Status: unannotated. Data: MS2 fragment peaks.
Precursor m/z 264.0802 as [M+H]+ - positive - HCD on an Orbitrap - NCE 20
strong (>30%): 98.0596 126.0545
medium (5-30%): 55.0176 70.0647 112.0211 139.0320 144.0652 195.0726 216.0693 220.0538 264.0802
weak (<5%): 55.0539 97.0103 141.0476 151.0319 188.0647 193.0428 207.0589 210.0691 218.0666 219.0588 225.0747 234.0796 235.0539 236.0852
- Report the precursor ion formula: C12H14N3O2S+
- Exercise: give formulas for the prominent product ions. 220.0538 C10H10N3OS+, 139.0320 C6H7N2S+, 98.0596 C5H8NO+, 70.0647 C4H8N+, 55.0176 C3H3O+
- What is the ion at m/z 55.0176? C3H3O+
- Precursor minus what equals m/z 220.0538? C2H4O
- Formula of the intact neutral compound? C12H13N3O2S
- In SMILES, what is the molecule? Cc1ccsc1-c1noc(C2CCC(=O)NC2)n1
